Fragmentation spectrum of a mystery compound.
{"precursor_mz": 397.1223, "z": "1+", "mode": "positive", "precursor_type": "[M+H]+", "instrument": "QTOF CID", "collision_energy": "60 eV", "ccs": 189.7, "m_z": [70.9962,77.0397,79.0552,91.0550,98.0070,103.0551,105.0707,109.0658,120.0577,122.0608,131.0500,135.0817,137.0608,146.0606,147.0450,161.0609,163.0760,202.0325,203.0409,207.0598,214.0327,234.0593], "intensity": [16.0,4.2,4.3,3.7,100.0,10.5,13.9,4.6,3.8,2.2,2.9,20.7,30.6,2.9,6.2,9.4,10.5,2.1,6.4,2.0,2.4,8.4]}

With [M+H]+ as the ion type, we get M = 397.1223 - 1.0073 = 396.1150.
formula_candidates=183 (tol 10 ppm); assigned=C21H20N2O4S; error=+1.6 ppm; rdbe=13
Breaking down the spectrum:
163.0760 C10H11O2+, loss of C11H10N2O2S
161.0609 C10H9O2+, loss of C11H12N2O2S
147.0450 C9H7O2+, loss of C12H14N2O2S
137.0608 C8H9O2+, loss of C13H12N2O2S
135.0817 C9H11O+, loss of C12H10N2O3S
109.0658 C7H9O+, loss of C14H12N2O3S
105.0707 C8H9+, loss of C13H12N2O4S
103.0551 C8H7+, loss of C13H14N2O4S
98.0070 C4H4NS+, loss of C17H17NO4
Assigned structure COc1ccc2c(c1)OCC(C(=O)Nc1cccc(OCc3cscn3)c1)C2; molecular formula C21H20N2O4S.
